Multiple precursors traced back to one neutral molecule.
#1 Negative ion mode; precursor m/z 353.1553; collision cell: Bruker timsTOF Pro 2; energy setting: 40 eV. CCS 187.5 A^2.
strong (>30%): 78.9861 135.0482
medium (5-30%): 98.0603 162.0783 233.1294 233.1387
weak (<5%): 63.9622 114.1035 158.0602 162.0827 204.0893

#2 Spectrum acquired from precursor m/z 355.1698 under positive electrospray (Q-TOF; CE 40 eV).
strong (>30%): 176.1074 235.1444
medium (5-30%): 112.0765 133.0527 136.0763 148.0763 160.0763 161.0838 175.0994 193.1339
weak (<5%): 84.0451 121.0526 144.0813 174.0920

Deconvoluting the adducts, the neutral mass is 354.1626 from 353.1553 as [M-H]-, 354.1625 from 355.1698 as [M+H]+.
1. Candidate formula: C17H26N2O4S
2. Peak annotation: from the [M-H]- precursor, 233.1294 C13H17N2O2-; 135.0482 C5H11O2S-; 98.0603 C5H8NO-; 78.9861 CH3O2S-; 63.9622 O2S-
3. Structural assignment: COc1ccccc1N1CCC(NC(=O)CS(=O)(=O)C(C)(C)C)C1
4. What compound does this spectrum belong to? N-[1-(2-methoxyphenyl)pyrrolidin-3-yl]-2-(2-methylpropane-2-sulfonyl)acetamide
